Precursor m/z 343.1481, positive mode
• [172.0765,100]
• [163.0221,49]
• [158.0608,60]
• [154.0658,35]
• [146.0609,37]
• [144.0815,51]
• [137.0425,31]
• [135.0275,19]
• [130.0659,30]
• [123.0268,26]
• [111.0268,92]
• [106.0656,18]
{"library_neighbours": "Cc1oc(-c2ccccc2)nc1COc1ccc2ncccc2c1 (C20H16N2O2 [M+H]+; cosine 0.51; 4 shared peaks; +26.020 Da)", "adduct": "[M+H]+", "formula": "C19H22N2O2S", "fragments": "172.0765 C11H10NO+; 163.0221 C9H7OS+; 158.0608 C10H8NO+; 144.0815 C10H10N+; 111.0268 C6H7S+", "smiles": "CC(=O)N(C)Cc1cccc(NC(=O)C2CC2c2ccc(C)s2)c1", "name": "N-{3-[(N-methylacetamido)methyl]phenyl}-2-(5-methylthiophen-2-yl)cyclopropane-1-carboxamide", "instrument": "Bruker timsTOF Pro 2", "collision_energy": "40 eV", "ccs": "176.6"}
